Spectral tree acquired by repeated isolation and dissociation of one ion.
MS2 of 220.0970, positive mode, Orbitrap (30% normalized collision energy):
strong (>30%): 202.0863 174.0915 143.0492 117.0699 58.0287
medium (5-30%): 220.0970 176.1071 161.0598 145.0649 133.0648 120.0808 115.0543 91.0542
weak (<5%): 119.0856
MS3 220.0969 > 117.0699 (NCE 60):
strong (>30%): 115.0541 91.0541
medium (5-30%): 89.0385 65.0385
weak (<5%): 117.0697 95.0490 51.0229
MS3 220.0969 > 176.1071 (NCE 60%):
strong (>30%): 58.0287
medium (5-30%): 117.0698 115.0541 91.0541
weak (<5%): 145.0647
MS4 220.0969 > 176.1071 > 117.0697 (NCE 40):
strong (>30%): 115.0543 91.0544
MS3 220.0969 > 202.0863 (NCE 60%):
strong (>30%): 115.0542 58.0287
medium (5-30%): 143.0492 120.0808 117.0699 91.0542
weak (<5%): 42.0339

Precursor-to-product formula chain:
C12H14NO3+ -(C3H5NO3)-> C9H9+
C12H14NO3+ -(CO2)-> C11H14NO+ -(C2H5NO)-> C9H9+
C12H14NO3+ -(H2O)-> C12H12NO2+
1. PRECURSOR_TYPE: [M+H]+
2. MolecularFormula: C12H13NO3
3. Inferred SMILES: CN1C(=O)CC(C(=O)O)C1c1ccccc1
